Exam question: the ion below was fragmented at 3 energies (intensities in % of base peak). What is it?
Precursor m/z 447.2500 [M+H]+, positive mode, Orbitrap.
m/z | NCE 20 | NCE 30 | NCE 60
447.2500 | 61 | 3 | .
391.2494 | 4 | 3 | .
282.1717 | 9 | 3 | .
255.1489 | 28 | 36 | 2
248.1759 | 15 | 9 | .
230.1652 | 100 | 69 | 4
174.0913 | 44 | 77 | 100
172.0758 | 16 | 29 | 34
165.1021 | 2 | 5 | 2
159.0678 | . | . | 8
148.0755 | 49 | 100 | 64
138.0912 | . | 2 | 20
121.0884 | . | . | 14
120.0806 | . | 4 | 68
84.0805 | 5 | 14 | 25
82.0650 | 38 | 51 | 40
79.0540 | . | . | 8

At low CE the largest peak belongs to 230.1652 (C14H20N3+); by high CE, 174.0913 (C11H12NO+) is largest.
Fragments: 248.1759 C14H22N3O+; 230.1652 C14H20N3+; 174.0913 C11H12NO+; 172.0758 C11H10NO+; 148.0755 C9H10NO+; 121.0884 C8H11N+; 120.0806 C8H10N+; 84.0805 C5H10N+
Formula: C25H30N6O2
Smiles: Cc1ccc(-n2cc(C(=O)N3CCC(NC(=O)c4cccc(N(C)C)c4)CC3)nn2)cc1C
